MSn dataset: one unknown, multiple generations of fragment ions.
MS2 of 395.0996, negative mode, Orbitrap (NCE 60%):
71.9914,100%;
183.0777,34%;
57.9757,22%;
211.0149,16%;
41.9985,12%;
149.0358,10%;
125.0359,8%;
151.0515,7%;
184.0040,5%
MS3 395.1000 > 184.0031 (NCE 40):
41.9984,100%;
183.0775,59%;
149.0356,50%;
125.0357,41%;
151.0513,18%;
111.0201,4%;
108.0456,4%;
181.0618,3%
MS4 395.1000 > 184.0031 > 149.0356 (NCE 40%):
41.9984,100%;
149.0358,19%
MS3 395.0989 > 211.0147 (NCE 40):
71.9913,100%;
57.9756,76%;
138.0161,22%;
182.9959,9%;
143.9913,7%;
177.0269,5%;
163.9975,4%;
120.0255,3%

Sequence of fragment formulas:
C17H17F2N4O3S- -(C8H12N2O3)-> C9H5F2N2S-
Identify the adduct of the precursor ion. [M-H]-
Composition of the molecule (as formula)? C17H18F2N4O3S
Structure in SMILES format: COC1CC(C(N)=O)N(CC(=O)Nc2nc(-c3ccc(F)c(F)c3)cs2)C1
